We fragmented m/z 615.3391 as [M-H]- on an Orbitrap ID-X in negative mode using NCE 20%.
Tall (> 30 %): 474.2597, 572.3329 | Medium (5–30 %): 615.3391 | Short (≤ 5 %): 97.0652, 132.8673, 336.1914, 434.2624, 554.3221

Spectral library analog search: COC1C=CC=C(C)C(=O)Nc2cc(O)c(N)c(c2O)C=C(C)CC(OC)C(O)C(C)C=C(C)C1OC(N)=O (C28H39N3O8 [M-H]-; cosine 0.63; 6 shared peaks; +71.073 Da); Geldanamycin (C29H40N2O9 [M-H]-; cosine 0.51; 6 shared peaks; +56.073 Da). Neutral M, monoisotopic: 616.3472. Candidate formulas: C24H49F5N4O8 (-1.1 ppm), C32H48N4O8 (-1.4 ppm), C27H52Cl2F6N4 (-1.5 ppm), C24H49FN6O11 (+3.3 ppm); 176 CHNOPSFCl formulas within 5 ppm. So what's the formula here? C32H48N4O8. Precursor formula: C32H47N4O8-. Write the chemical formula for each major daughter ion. 572.3329 C31H46N3O7-; 554.3221 C31H44N3O6-.
